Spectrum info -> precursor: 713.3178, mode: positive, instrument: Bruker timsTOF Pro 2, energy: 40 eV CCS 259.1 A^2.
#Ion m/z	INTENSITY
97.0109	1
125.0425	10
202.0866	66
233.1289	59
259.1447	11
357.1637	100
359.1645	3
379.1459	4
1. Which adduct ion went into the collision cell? [2M+H]+
2. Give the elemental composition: C20H24N2O2S
3. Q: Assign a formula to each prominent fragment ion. 259.1447 C15H19N2O2+, 233.1289 C13H17N2O2+, 202.0866 C12H12NO2+, 125.0425 C7H9S+
4. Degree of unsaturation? 10
5. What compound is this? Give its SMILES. CC(Cc1ccsc1)N(C)C(=O)c1ccc(CN2CCCC2=O)cc1
